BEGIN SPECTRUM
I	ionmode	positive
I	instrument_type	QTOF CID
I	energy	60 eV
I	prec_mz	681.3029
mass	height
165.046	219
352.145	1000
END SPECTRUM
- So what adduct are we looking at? [2M+Na]+
- Monoisotopic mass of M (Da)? 329.1562
- Elemental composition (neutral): C18H23N3OS
- Report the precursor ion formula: C36H46N6NaO2S2+
- Write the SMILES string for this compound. Cc1csc(C(C)NC(=O)NC2(c3ccccc3)CC2(C)C)n1
